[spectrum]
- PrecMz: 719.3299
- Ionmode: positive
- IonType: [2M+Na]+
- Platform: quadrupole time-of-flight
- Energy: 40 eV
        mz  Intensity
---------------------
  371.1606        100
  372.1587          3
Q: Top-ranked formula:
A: C16H21FN6O2
